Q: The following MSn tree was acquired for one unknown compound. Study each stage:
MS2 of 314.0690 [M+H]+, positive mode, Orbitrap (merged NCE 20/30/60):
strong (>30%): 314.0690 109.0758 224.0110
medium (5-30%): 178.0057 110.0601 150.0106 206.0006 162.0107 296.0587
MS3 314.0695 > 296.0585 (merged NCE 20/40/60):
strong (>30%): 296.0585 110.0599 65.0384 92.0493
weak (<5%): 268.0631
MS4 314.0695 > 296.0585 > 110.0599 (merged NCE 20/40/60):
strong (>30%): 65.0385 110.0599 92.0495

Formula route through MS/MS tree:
C16H13ClN3O2+ -(H2O)-> C16H11ClN3O+
Formula: C16H12ClN3O2
Smiles: N(C(=O)c1c[nH]c2c(Cl)cccc2c1=O)c1ncccc1C
